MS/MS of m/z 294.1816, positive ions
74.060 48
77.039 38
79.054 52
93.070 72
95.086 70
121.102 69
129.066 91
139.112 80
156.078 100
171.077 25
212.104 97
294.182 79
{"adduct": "[M+H]+", "formula": "C15H23N3O3", "precursor_ion": "C15H24N3O3+", "smiles": "Cc1noc(C)c1NC(=O)NC1CCOC2(CCCC2)C1", "instrument": "Bruker timsTOF Pro 2", "collision_energy": "20/40/60 eV combined", "ccs": "166.4"}
